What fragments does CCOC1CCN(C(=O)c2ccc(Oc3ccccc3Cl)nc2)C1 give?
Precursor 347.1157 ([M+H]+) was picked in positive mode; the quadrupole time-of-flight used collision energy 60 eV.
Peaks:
|m/z|norm. int.|
|---:|---:|
|78.0350|13|
|86.0244|9|
|95.0136|4|
|111.0006|13|
|114.0467|4|
|114.0555|5|
|138.0115|12|
|140.0501|10|
|141.0582|14|
|143.0736|4|
|149.0156|13|
|168.0450|9|
|169.0530|100|
|171.0670|5|
|176.0267|5|
|198.0558|24|
|204.0221|18|
|205.0288|11|
|232.0156|4|
|234.0334|6|
Ion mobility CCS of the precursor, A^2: 186.3
